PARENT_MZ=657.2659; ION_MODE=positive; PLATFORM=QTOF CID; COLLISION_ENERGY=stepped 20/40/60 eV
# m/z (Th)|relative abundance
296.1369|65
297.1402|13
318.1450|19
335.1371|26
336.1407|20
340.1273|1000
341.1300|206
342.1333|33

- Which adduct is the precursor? [2M+Na]+
- Formula: C16H19N3O4
- What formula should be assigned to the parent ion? C32H38N6NaO8+
- Major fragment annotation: 340.1273 C16H19N3NaO4+; 296.1369 C15H19N3NaO2+
- Structural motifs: amide, benzene ring, pyrrolidine
- SMILES: Cc1nn(CC(=O)N2CCC(COc3ccccc3)C2)c(=O)o1
